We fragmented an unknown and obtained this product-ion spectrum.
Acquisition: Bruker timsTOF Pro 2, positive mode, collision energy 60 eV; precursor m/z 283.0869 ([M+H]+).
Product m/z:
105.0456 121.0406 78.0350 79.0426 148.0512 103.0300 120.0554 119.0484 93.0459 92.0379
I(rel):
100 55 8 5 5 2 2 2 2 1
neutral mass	282.0787
precursor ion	C11H15N4O3S+
fragments	148.0512 C7H6N3O+, 79.0426 C5H5N+, 78.0350 C5H4N+
formula	C11H14N4O3S
rdbe	7
groups	sulfonamide, pyridine
smiles	n1c(-c2ccncc2)noc1C(C)(C)NS(C)(=O)=O
